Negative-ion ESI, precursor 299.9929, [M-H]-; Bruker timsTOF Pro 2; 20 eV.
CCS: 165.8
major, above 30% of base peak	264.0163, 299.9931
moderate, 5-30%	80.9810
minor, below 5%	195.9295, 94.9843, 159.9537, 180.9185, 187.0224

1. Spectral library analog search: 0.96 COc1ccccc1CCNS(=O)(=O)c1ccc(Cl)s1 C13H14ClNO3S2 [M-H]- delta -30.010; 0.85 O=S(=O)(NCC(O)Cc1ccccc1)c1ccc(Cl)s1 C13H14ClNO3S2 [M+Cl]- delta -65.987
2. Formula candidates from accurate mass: C12H3F4NO4 (+1.2 ppm), C12H12ClNO2S2 (+1.3 ppm), C10H5F6NOS (+1.9 ppm), C8H5F2N7S2 (-4.7 ppm), C13H7N3O2S2 (+7.3 ppm); 60 CHNOPSFCl formulas within 10 ppm
3. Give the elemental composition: C12H12ClNO2S2
4. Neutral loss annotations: ClH (hydrogen chloride) to 264.0163
5. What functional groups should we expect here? sulfonamide; benzene ring; thiophene; aryl chloride
6. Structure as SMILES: O=S(=O)(NCCc1ccccc1)c1ccc(Cl)s1
